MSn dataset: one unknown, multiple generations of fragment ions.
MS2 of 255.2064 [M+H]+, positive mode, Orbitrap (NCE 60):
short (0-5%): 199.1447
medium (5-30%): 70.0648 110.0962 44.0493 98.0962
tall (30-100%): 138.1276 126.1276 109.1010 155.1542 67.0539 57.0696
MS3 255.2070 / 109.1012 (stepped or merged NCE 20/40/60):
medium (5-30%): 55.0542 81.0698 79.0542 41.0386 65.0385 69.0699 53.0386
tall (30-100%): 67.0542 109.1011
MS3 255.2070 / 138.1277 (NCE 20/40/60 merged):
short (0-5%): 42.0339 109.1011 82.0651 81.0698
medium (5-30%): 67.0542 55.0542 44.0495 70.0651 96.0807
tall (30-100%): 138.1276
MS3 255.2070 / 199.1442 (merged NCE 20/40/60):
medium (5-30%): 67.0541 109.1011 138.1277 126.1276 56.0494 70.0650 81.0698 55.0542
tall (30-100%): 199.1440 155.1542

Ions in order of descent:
C14H27N2O2+, minus C6H14N2O2 gives C8H13+
C14H27N2O2+, minus C5H11NO2 gives C9H16N+
C14H27N2O2+, minus C4H8 gives C10H19N2O2+
formula	C14H26N2O2
smiles	CC(C)(C)OC(=O)N1CCCC2(CCNCC2)C1
